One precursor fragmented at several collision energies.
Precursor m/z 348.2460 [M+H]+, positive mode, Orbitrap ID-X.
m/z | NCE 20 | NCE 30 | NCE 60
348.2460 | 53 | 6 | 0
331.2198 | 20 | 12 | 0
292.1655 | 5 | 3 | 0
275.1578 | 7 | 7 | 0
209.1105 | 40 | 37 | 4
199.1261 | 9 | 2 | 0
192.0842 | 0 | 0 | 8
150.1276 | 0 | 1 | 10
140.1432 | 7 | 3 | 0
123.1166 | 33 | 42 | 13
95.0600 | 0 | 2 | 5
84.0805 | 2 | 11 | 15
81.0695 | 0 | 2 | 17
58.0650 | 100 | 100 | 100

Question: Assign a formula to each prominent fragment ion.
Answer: 331.2198 C20H31N2S+, 209.1105 C11H17N2S+, 150.1276 C10H16N+, 123.1166 C9H15+, 84.0805 C5H10N+, 81.0695 C6H9+, 58.0650 C3H8N+
Question: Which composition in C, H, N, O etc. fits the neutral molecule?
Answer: C20H33N3S
Question: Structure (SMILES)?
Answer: CCCCc1ccc(NC(=S)NC2CC(C)(C)NC(C)(C)C2)cc1
Question: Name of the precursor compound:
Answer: N-(4-butylphenyl)-N'-(2,2,6,6-tetramethyl-4-piperidinyl)thiourea
